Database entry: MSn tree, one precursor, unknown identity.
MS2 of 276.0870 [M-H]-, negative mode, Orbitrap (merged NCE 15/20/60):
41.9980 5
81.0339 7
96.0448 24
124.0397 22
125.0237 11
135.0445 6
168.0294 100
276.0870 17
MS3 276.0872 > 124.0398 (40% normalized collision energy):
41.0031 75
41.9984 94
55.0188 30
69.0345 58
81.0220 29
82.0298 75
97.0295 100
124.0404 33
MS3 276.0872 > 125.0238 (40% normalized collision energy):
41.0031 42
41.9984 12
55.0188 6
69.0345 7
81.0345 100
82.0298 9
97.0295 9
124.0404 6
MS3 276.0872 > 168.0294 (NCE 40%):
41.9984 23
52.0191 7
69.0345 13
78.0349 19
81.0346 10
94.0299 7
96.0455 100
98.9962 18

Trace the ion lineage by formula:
C14H14NO5- -(C8H8O3)-> C6H6NO2-
C14H14NO5- -(C8H9NO2)-> C6H5O3-
C14H14NO5- -(C7H8O)-> C7H6NO4-
{"formula": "C14H15NO5", "smiles": "O=C1CCC(C(=O)O)N(C(=O)OCc2ccccc2)C1"}
